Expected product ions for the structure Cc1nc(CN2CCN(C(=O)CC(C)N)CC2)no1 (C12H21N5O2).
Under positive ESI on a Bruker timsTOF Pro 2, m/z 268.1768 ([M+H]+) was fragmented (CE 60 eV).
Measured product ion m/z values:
# above 30% of base peak
70.065,84.068,99.092
# 5-30%
68.049,70.029,82.065,83.061,84.044,97.076,101.107,112.076,125.071
# below 5%
81.044,86.060,98.084,119.061
Collision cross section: 163.6
